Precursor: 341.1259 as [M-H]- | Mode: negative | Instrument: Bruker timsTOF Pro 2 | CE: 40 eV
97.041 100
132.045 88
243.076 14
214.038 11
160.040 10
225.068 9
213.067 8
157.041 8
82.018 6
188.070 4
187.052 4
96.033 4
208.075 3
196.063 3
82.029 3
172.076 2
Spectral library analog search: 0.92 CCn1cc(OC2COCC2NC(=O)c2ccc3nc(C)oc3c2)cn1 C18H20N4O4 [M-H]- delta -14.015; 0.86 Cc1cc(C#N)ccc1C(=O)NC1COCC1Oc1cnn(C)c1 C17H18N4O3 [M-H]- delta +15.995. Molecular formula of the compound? C17H18N4O4. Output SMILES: Cc1nc2ccc(C(=O)NC3COCC3Oc3cnn(C)c3)cc2o1.
